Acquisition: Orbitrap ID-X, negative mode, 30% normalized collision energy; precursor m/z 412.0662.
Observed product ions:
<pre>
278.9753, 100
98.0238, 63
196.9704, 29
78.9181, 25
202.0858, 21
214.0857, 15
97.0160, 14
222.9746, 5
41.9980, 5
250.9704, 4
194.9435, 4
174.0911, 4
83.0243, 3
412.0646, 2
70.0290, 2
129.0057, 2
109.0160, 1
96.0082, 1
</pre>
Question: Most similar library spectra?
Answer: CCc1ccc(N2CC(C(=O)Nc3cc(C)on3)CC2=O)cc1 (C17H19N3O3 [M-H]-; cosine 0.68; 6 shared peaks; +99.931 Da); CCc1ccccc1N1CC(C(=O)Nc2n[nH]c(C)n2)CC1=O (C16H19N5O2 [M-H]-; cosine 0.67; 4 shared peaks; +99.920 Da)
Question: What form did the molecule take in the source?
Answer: [M-H]-
Question: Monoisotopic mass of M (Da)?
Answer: 413.0739
Question: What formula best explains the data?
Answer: C20H20BrN3O2
Question: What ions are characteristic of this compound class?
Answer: 78.9181 = bromide; 41.9980 = cyanate
Question: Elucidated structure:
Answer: Cc1ccc(N2CC(C(=O)NN=Cc3ccc(Br)cc3)CC2=O)c(C)c1
